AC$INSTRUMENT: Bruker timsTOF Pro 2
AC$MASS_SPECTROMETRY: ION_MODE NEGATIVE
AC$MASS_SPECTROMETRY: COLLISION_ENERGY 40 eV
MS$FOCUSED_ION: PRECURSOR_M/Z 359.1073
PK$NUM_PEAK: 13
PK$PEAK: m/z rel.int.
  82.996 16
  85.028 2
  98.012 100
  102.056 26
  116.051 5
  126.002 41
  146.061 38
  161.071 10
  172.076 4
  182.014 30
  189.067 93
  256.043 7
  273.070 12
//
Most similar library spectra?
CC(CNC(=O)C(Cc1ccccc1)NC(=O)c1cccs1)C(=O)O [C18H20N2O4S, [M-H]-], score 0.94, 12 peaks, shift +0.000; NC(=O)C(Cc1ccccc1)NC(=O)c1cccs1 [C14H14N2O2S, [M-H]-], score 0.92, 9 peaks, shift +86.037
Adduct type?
[M-H]-
Neutral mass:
360.1144
Formula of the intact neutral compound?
C18H20N2O4S
Determine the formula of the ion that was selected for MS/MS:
C18H19N2O4S-
MS2 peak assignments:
189.067 C10H9N2O2-, 182.014 C7H6N2O2S-, 146.061 C9H8NO-, 126.002 C5H4NOS-, 102.056 C4H8NO2-
Elucidated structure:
C(C)(CC(=O)O)NC(=O)C(Cc1ccccc1)NC(=O)c1cccs1
